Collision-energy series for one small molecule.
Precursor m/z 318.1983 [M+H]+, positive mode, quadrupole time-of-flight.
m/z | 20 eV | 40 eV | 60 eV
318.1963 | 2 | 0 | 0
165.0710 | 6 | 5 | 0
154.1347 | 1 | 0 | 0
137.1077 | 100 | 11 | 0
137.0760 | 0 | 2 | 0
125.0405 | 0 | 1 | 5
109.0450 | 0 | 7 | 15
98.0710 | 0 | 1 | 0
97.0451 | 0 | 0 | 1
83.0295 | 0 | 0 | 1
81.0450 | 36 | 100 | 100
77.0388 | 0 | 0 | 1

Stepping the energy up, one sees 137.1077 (C8H13N2+) lose its lead to 81.0450 (C4H5N2+).
MS2 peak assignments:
137.1077 C8H13N2+; 109.0450 C7H6F+; 81.0450 C4H5N2+
What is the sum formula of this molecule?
C18H24FN3O
Q: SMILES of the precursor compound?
CC(C)(C)n1cc(CNC2CCCOc3ccc(F)cc32)cn1
Which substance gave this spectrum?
N-[(1-tert-butyl-1H-pyrazol-4-yl)methyl]-7-fluoro-2,3,4,5-tetrahydro-1-benzoxepin-5-amine
